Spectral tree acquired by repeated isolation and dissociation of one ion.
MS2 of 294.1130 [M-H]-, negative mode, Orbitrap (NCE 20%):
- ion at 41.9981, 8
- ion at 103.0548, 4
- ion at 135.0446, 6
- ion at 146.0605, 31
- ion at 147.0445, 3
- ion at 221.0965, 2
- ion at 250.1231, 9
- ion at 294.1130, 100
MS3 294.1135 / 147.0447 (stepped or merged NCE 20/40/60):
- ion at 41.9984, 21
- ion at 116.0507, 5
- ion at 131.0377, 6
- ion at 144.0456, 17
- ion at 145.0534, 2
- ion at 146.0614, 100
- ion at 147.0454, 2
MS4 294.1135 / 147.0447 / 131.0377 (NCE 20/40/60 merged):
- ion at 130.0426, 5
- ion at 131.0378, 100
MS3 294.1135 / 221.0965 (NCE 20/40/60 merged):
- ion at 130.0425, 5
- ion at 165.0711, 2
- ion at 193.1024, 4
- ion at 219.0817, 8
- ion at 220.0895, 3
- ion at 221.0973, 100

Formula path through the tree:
C18H16NO3-, minus C9H9NO gives C9H7O2-
C18H16NO3-, minus C2H3NO2 gives C16H13O-
Formula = C18H17NO3
Smiles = O=C(O)c1ccc(CCNC(=O)C2Cc3ccccc32)cc1
